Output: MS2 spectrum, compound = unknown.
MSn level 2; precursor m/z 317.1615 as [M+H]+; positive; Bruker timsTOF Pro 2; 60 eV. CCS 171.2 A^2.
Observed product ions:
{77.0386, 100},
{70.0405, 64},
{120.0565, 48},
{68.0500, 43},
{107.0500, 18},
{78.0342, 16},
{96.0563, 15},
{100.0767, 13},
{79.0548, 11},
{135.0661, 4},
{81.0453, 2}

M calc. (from [M+H]+): 317.1615 - 1.0073 = 316.1542 Da
Got 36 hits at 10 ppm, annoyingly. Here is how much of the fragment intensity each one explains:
C9H20N10OS 0.0 ppm, 100%
C13H21FN4O4 -1.5 ppm, 100%
C16H20N4O3 +2.2 ppm, 100%
C14H25N2O4P -3.1 ppm, 100%
C15H25ClN2O3 -3.6 ppm, 100%
Tied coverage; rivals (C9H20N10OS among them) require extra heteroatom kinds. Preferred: C16H20N4O3, +2.2 ppm, RDBE 9.
Peak-by-peak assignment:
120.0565 C6H6N3+, loss of C10H15NO3
107.0500 C7H7O+, loss of C9H14N4O2
100.0767 C5H10NO+, loss of C11H11N3O2
96.0563 C4H6N3+, loss of C12H15NO3
79.0548 C6H7+, loss of C10H14N4O3
78.0342 C5H4N+, loss of C11H17N3O3
77.0386 C6H5+, loss of C10H16N4O3; phenyl
70.0405 C2H4N3+, loss of C14H17NO3
68.0500 C4H6N+, loss of C12H15N3O3
Which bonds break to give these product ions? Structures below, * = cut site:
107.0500 *COc1ccccc1
100.0767 *C1CC(OC)CN1*
96.0563 *CC(*)c1ncn[nH]1
79.0548 *c1ccccc1
Solution: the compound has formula C16H20N4O3 and SMILES COC1CC(c2ncn[nH]2)N(C(=O)CCOc2ccccc2)C1.
Isomeric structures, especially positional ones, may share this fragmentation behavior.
